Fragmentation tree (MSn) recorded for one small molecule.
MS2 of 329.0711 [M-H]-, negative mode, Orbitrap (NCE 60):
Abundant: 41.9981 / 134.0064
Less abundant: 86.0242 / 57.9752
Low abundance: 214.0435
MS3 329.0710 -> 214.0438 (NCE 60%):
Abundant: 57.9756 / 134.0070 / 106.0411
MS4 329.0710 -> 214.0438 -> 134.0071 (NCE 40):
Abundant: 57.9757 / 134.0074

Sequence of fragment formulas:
C15H13N4O3S- -(C4H5NO3)-> C11H8N3S- -(C4H4N2)-> C7H4NS-
Molecular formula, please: C15H14N4O3S
Output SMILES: O=C(NC(CO)CO)c1nccnc1-c1nc2ccccc2s1
